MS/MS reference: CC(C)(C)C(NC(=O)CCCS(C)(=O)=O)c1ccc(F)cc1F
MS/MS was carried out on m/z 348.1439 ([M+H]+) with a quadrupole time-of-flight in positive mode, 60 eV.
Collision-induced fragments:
75.0236 2,
101.0203 4,
101.0392 19,
107.0297 3 "C7H4F+",
121.0324 7 "C4H9O2S+",
121.0453 21,
127.0359 100 "C7H5F2+",
129.0450 3,
141.0514 24
